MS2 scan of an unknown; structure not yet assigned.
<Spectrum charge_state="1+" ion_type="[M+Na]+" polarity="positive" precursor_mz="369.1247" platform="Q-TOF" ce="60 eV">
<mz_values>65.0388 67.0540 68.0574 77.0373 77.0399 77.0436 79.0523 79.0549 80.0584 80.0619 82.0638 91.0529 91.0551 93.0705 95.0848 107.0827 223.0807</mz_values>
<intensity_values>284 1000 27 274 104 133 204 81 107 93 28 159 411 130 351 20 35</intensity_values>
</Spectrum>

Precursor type [M+Na]+; M(neutral) = 369.1247 - 22.9892 = 346.1355 Da.
Accurate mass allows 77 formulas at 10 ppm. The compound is C18H22N2O3S (+1.1 ppm, 9 rings plus double bonds).
Peak-by-peak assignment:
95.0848 C7H11+, loss of C11H11N2NaO3S
93.0705 C7H9+, loss of C11H13N2NaO3S
91.0551 C7H7+, loss of C11H15N2NaO3S
80.0619 C6H8+, loss of C12H14N2NaO3S
79.0549 C6H7+, loss of C12H15N2NaO3S
77.0399 C6H5+, loss of C12H17N2NaO3S; phenyl
67.0540 C5H7+, loss of C13H15N2NaO3S
65.0388 C5H5+, loss of C13H17N2NaO3S
Possible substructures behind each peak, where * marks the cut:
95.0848 *C(C1CC1)C1CC1
93.0705 *C(C1CC1)C1CC1
79.0549 *c1ccccc1
77.0399 *c1ccccc1
This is N-(dicyclopropylmethyl)-N,2-dimethyl-5-phenyl-1,3-oxazole-4-sulfonamide (C18H22N2O3S): Cc1nc(S(=O)(=O)N(C)C(C2CC2)C2CC2)c(-c2ccccc2)o1
